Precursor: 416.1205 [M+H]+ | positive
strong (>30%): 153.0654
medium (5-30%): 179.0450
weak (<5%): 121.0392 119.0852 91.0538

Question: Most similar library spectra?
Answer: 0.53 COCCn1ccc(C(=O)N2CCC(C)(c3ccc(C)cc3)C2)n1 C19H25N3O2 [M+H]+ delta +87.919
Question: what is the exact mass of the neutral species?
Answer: 415.1144
Question: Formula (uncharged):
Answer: C21H16F3N3O3
Question: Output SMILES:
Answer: COc1ccncc1C(=O)NC(=O)Nc1ccc(-c2ccccc2)c(C(F)(F)F)c1
Question: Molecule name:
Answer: S1P1 Agonist III
Question: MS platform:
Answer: Orbitrap ID-X
Question: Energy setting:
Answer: 30% (normalized)
